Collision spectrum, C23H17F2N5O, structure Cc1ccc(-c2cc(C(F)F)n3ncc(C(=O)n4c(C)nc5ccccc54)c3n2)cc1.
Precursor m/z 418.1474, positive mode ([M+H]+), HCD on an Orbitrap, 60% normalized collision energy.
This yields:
dominant | 304.0887
intermediate | 154.0647 174.0710 276.0939 286.0784 [C15H10F2N3O+]
minor | 147.0600 179.0662 204.0614 207.0788 [C13H9N3+] 211.0662 231.0724 238.0770 [C14H9FN3+] 243.0598
